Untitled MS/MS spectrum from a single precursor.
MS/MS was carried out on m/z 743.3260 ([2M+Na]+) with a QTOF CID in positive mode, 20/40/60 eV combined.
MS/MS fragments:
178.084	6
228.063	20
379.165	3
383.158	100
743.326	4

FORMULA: C19H24N2O5
NAME: 3-[1-(1-methyl-2-oxo-1,2,3,4-tetrahydroquinolin-4-yl)-N-(oxan-4-yl)formamido]propanoic acid
SMILES: CN1C(=O)CC(C(=O)N(CCC(=O)O)C2CCOCC2)c2ccccc21
